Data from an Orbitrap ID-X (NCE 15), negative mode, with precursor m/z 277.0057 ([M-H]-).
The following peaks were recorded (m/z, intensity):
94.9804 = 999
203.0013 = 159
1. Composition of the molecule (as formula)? C6H14O8S2
2. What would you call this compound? Treosulfan
3. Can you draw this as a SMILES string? CS(=O)(=O)OCC(O)C(O)COS(C)(=O)=O
